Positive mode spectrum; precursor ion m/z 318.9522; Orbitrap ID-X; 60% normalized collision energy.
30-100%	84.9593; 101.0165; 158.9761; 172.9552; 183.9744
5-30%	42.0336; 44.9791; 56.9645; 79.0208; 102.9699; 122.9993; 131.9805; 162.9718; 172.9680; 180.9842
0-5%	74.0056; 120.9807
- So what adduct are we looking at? [M+H]+
- Anyone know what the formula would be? C11H8Cl2N2OS2
- Canonical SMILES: Cc1nnc(SCC(=O)c2ccc(Cl)c(Cl)c2)s1
